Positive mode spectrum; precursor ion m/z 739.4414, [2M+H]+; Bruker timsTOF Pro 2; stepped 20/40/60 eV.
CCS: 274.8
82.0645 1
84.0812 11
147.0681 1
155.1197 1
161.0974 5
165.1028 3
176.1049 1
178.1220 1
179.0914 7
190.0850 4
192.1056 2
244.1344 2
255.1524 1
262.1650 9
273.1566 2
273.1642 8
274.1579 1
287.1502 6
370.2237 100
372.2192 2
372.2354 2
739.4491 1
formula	C20H27N5O2
fragments	370.2237 C20H28N5O2+; 287.1502 C15H19N4O2+; 262.1650 C13H20N5O+; 190.0850 C11H12NO2+; 179.0914 C8H11N4O+; 161.0974 C11H13O+; 84.0812 C5H10N+
diagnostic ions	84.0812 = tetrahydropyridinium (piperidine type)
rdbe	10
groups	amide; methoxy; secondary amine; benzene ring; piperidine; pyrrolidine
smiles	COc1ccccc1C1CCCN1C(=O)c1nnn(C2CCNCC2)c1C
